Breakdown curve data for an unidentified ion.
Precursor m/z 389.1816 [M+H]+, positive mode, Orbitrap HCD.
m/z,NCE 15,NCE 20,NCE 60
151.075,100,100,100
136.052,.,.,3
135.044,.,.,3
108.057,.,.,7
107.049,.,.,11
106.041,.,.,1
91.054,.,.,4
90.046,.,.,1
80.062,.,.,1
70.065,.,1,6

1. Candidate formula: C19H24N4O5
2. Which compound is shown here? N-(3,4-dimethoxybenzyl)-3-((3-methoxypyrazin-2-yl)oxy)pyrrolidine-1-carboxamide
3. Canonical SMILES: COc1ccc(CNC(=O)N2CCC(Oc3nccnc3OC)C2)cc1OC
